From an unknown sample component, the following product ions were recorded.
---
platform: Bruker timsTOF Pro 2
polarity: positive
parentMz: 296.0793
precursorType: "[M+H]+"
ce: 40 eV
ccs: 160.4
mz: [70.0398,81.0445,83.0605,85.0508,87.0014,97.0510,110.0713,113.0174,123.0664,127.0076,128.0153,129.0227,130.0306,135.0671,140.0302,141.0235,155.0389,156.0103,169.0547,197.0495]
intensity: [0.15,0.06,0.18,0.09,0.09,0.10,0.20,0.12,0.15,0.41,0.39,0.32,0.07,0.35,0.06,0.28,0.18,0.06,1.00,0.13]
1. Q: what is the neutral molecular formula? C9H12F3N5OS
2. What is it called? 2-{[5-amino-4-(prop-2-en-1-yl)-4H-1,2,4-triazol-3-yl]sulfanyl}-N-(2,2,2-trifluoroethyl)acetamide
3. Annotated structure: C=CCn1c(N)nnc1SCC(=O)NCC(F)(F)F
